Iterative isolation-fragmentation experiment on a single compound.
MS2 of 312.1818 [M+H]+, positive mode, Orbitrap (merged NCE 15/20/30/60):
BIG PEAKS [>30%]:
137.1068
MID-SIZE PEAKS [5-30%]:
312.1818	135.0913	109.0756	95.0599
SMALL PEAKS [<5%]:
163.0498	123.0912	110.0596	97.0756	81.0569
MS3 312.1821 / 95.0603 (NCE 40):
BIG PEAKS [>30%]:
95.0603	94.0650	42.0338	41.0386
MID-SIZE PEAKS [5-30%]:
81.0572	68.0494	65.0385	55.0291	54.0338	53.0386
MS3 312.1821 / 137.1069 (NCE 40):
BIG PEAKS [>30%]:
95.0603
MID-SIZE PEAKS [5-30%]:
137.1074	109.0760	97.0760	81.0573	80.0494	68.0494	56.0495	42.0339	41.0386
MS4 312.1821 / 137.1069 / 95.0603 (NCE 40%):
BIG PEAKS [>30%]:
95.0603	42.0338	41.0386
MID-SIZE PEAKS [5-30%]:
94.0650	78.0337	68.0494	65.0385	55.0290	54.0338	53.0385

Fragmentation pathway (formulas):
C17H22N5O+, minus C12H15N3O gives C5H7N2+
C17H22N5O+, minus C9H9N3O gives C8H13N2+, minus C3H6 gives C5H7N2+
Formula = C17H21N5O
Smiles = n1c(C)cc(CN(C)C(=O)c2cn3ccccc3n2)n1CCC
